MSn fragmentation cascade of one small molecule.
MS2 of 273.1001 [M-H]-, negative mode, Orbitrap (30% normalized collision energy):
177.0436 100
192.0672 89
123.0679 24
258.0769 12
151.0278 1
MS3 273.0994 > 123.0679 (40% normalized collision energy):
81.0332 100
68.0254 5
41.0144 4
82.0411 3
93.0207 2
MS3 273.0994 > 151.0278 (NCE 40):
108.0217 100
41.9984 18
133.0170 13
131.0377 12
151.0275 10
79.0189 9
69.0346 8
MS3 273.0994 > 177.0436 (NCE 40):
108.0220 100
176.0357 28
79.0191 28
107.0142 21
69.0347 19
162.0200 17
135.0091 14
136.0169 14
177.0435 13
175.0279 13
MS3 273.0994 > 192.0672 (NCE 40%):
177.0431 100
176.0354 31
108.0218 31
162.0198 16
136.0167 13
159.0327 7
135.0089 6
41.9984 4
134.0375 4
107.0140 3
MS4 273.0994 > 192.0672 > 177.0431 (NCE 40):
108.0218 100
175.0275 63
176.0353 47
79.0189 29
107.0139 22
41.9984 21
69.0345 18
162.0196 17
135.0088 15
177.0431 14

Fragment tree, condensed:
C13H13N4O3- -(C8H6O3)-> C5H7N4-
C13H13N4O3- -(C6H8N3)-> C7H5NO3-
C13H13N4O3- -(C4H6N3)-> C9H7NO3-
C13H13N4O3- -(C3H3N3)-> C10H10NO3- -(CH3)-> C9H7NO3-
{"formula": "C13H14N4O3", "smiles": "c12nncn1CCN(C(=O)c1cc(OC)ccc1O)C2"}
